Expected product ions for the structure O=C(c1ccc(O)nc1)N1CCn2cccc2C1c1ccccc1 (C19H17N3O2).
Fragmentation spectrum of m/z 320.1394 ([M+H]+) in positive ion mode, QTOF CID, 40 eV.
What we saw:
strong (>30%): 122.0244 [C6H4NO2+] 165.0669 [C8H9N2O2+] 197.1082 [C13H13N2+]
medium (5-30%): 91.0550 [C7H7+] 94.0295 [C5H4NO+] 105.0707 147.0560 [C8H7N2O+]
weak (<5%): 94.0653 [C6H8N+] 119.0625 [C7H7N2+] 120.0463 [C7H6NO+] 124.0401 [C6H6NO2+] 148.0393 [C8H6NO2+] 156.0828 [C11H10N+] 182.0575 182.0987 [C13H12N+] 303.1164 [C19H15N2O2+]
